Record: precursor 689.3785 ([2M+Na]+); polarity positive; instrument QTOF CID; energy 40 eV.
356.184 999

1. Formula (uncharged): C19H27NO4
2. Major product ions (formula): 356.184 C19H27NNaO4+
3. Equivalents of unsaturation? 7
